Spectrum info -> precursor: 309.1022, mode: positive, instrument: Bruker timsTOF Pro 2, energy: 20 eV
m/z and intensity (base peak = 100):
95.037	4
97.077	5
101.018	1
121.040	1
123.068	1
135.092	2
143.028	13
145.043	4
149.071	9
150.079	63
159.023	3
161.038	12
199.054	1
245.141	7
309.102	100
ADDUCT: [M+H]+
NEUTRAL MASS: 308.0943
PRECURSOR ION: C13H17N4O3S+
FRAGMENTS: 150.079 C8H10N2O+; 149.071 C8H9N2O+; 143.028 C5H7N2OS+
FORMULA: C13H16N4O3S
SMILES: Cc1nc(S(=O)(=O)N2CC(C)Oc3ncccc32)cn1C
